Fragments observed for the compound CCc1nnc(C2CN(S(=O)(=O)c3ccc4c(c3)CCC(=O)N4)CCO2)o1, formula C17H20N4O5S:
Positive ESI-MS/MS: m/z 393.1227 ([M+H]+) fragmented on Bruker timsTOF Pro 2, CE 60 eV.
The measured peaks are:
# above 30% of base peak
91.0546 [C7H7+] 118.0656 [C8H8N+] 134.0607 [C8H8NO+] 146.0606 [C9H8NO+] 162.0555
# 5-30%
77.0387 [C6H5+] 104.0499 [C7H6N+] 117.0577 [C8H7N+]
CCS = 193.1
